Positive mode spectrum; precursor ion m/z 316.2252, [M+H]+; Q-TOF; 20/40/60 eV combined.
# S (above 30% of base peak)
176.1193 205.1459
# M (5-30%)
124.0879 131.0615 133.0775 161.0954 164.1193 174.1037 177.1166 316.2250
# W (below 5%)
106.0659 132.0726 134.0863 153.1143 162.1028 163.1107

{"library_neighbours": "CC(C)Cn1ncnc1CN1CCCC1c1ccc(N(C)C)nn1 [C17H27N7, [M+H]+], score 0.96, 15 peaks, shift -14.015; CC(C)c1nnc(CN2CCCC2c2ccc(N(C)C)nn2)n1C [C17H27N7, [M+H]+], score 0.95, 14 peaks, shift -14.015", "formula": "C16H25N7", "fragments": "205.1459 C11H17N4+; 177.1166 C9H13N4+; 176.1193 C10H14N3+; 174.1037 C10H12N3+; 133.0775 C8H9N2+", "rdbe": "8", "smiles": "CCn1c(C)nnc1CN1CCCC1c1ccc(N(C)C)nn1"}
